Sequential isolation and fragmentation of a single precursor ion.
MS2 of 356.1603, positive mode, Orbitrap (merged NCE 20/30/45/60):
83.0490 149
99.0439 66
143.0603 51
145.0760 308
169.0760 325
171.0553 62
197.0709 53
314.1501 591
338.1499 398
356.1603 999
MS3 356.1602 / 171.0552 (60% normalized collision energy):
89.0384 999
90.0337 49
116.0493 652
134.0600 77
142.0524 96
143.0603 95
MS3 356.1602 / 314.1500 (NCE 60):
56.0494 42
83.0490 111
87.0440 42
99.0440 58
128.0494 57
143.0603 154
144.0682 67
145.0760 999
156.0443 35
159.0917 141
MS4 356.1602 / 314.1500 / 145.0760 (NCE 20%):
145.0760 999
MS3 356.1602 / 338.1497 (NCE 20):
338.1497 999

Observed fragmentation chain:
C19H22N3O4+, minus C9H15NO3 gives C10H7N2O+
C19H22N3O4+, minus C2H2O gives C17H20N3O3+, minus C8H11NO3 gives C9H9N2+
C19H22N3O4+, minus H2O gives C19H20N3O3+
1. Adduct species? [M+H]+
2. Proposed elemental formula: C19H21N3O4
3. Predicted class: Organoheterocyclic compounds > Quinolines and derivatives
4. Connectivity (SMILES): C1CC2(CCN1C(=O)c1ccnc3c(NC(C)=O)cccc13)OCCO2
5. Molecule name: N-(4-{1,4-DIOXA-8-AZASPIRO[4.5]DECANE-8-CARBONYL}QUINOLIN-8-YL)ACETAMIDE
